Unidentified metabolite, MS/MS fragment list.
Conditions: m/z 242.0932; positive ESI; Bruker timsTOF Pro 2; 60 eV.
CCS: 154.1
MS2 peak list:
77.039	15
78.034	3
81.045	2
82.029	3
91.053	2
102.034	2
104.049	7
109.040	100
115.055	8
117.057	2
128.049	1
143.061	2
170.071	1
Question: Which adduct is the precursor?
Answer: [M+H-NH3]+
Question: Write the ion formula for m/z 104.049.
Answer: C7H6N+
Question: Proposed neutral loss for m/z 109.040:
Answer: C8H7NO
Question: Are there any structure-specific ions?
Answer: 77.039 = phenyl
Question: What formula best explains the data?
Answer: C13H14N4O2
Question: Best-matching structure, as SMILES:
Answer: Cc1ccc(C(N)=O)cc1NC(=O)c1ccnn1C
Question: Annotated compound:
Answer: N-(5-carbamoyl-2-methylphenyl)-1-methyl-1H-pyrazole-5-carboxamide
